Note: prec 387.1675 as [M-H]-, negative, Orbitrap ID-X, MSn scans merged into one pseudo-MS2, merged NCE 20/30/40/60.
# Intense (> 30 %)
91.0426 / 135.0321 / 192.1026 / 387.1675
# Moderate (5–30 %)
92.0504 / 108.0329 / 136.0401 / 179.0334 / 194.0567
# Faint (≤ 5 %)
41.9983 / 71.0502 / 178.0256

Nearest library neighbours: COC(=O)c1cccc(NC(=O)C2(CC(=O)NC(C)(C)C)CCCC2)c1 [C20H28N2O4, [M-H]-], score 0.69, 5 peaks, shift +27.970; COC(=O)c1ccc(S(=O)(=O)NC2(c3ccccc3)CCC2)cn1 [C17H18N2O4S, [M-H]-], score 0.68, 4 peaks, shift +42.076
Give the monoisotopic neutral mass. 388.1747
Formula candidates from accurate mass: C19H24N4O5 (+0.3 ppm), C11H28N6O7S (+2.0 ppm), C14H33ClN4O2S2 (+3.7 ppm); 49 CHNOPSFCl formulas within 5 ppm
Neutral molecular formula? C19H24N4O5
Which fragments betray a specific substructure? 41.9983 = cyanate
Proposed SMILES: CCCCOC(=O)c1ccc(NC(=O)CNC(=O)c2cn(C)nc2OC)cc1
